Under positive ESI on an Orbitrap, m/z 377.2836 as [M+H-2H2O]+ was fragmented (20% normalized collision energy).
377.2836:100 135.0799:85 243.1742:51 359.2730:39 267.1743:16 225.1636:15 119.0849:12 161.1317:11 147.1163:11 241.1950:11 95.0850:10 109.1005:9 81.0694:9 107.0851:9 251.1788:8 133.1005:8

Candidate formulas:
C17H38F2N6O3 (+0.3 ppm), C27H40O3 (-0.7 ppm), C19H42ClFN4O2 (-1.4 ppm), C21H41N4O2P (+1.8 ppm), C20H37FN6O2 (+3.0 ppm); 12 CHNOPSFCl formulas within 5 ppm
Molecular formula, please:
C27H40O3
What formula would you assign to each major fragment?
359.2730 C27H35+, 267.1743 C19H23O+, 243.1742 C17H23O+, 225.1636 C17H21+, 161.1317 C12H17+, 147.1163 C11H15+, 135.0799 C9H11O+, 119.0849 C9H11+
Please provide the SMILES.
CC(C=CC(O)C1CC1)C1CCC2C1(C)CCCC21C2CC3=C(CC(O)CC3O)C21
Exam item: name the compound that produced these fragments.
suprasterol of calcipotriol
